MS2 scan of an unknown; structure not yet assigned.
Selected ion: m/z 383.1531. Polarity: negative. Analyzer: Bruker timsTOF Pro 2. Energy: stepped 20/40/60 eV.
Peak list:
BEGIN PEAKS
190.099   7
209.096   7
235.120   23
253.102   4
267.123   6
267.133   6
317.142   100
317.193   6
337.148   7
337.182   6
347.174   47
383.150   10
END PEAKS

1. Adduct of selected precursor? [M+HCOO]-
2. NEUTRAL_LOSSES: CH2O2 (formic acid from the adduct) to 337.148
3. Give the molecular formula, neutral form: C16H20F2N4O2
4. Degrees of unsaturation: 8
5. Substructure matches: amide, tertiary amine, pyridine, morpholine, imidazole
6. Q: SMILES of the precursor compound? Cc1cccn2cc(CNC(=O)C3COCCN3CC(F)F)nc12
